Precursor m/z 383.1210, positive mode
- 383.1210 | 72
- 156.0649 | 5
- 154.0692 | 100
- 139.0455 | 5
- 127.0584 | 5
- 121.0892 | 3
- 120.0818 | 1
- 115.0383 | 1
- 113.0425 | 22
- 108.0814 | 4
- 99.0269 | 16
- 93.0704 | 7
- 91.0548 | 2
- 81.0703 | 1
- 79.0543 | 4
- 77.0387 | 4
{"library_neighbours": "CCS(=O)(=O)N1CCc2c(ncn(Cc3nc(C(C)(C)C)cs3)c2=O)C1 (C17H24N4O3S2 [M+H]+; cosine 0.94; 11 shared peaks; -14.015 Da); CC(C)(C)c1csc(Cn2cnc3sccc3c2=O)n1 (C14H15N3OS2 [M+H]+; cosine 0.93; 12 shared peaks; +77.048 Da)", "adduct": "[M+H]+", "formula": "C16H22N4O3S2", "fragments": "154.0692 C8H12NS+; 139.0455 C7H9NS+", "smiles": "CC(C)(C)c1csc(Cn2cnc3c(c2=O)CCN(S(C)(=O)=O)C3)n1", "instrument": "Bruker timsTOF Pro 2", "collision_energy": "20/40/60 eV combined", "ccs": "187.7"}
